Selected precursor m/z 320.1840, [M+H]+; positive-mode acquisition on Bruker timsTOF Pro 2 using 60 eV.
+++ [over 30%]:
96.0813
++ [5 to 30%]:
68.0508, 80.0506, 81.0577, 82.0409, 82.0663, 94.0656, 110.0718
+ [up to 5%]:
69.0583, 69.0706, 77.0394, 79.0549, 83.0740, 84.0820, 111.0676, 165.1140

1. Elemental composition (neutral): C14H21N7O2
2. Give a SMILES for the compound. CCn1ncnc1CN1CCCC(n2cc(C(=O)OC)nn2)C1
